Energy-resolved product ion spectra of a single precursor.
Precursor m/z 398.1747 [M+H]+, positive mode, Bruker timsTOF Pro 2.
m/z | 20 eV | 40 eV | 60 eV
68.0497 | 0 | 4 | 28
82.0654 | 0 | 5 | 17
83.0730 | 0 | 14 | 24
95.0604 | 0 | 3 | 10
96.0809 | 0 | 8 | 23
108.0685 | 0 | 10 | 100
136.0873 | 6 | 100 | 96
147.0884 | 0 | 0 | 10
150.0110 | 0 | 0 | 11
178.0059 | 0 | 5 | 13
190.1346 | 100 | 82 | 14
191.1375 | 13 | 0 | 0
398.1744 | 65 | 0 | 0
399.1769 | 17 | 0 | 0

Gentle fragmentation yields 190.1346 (C11H16N3+) as the main ion, while stronger fragmentation makes 108.0685 (C6H8N2+) the main ion.
Write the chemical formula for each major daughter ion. 190.1346 C11H16N3+, 178.0059 C9H5ClNO+, 150.0110 C8H5ClN+, 136.0873 C7H10N3+, 108.0685 C6H8N2+, 96.0809 C6H10N+, 95.0604 C5H7N2+, 83.0730 C5H9N+
MolecularFormula: C21H24ClN5O
Inferred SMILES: Cc1cc(CN2CCC(N(C)C(=O)c3[nH]c4ccccc4c3Cl)CC2)ncn1
